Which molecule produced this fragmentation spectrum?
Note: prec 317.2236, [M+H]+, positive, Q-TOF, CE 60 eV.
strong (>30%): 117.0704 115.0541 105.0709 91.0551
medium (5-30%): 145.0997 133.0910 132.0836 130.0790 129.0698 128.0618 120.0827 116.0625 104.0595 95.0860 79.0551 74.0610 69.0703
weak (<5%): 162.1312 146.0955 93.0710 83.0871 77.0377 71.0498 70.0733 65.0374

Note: [M+H]+ assumed; M = 317.2236 - 1.0073 = 316.2163 Da.
10 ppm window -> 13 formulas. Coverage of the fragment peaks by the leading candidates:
C19H28N2O2 +3.9 ppm, 90%
C14H26F2N6 -7.5 ppm, 60%
C24H28 -8.8 ppm, 82%
C12H25FN8O +8.8 ppm, 68%
Alternative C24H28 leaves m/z 74.0610 unexplained; C19H28N2O2 annotates it as C3H8NO+.
Since C19H28N2O2 explains more fragment intensity than any rival, it was chosen (+3.9 ppm, RDBE 7).
Assign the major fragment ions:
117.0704 C9H9+, loss of C10H20N2O2
116.0625 C9H8+, loss of C10H21N2O2
115.0541 C9H7+, loss of C10H22N2O2
105.0709 C8H9+, loss of C11H20N2O2
91.0551 C7H7+, loss of C12H22N2O2
Observed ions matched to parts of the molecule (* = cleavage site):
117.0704 *c1ccccc1C1(*)CC1
116.0625 *c1ccccc1C1(*)CC1
115.0541 *c1ccccc1C1(*)CC1
91.0551 *c1ccccc1C
Record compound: 1-(2,2-dimethyloxan-4-yl)-3-{[1-(2-methylphenyl)cyclopropyl]methyl}urea [C19H28N2O2] Cc1ccccc1C1(CNC(=O)NC2CCOC(C)(C)C2)CC1
